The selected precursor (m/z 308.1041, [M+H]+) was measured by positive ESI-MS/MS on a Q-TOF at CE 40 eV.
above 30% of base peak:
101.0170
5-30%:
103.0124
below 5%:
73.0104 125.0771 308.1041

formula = C12H16F3N3OS
fragments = 101.0170 C3H5N2S+
groups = amide, trifluoromethyl
smiles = Cc1nnsc1C(=O)NCC1CCC(C(F)(F)F)CC1
